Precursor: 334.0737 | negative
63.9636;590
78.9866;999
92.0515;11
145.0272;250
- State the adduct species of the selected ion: [M-H]-
- What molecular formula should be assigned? C14H16F3NO3S
- rdbe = 6
- Compound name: N-{[1-(methanesulfonylmethyl)cyclopropyl]methyl}-4-(trifluoromethyl)benzamide
- Proposed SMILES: CS(=O)(=O)CC1(CNC(=O)c2ccc(C(F)(F)F)cc2)CC1
- Instrument: Bruker timsTOF Pro 2
- Collision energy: 60 eV
- Collision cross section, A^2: 173.0
